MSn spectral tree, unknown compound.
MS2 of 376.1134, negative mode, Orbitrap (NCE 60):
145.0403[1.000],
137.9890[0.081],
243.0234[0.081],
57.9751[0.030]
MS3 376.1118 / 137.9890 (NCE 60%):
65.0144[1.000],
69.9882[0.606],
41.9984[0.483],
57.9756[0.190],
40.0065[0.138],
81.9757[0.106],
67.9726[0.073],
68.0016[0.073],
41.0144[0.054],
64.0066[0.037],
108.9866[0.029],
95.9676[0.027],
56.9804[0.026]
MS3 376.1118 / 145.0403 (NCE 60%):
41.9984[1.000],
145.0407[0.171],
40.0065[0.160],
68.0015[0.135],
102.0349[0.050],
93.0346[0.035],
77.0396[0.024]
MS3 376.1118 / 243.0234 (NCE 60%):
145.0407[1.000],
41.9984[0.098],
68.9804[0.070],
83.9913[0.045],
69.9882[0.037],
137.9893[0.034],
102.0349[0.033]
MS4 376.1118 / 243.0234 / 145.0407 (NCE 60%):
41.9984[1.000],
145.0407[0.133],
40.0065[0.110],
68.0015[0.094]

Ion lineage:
C21H18N3O2S-, minus C16H16NO gives C5H2N2OS-
C21H18N3O2S-, minus C9H11N gives C12H7N2O2S-
adduct	[M-H]-
formula	C21H19N3O2S
smiles	O=C(Nc1nc(CC(=O)N2CCCc3ccccc32)cs1)c1ccccc1
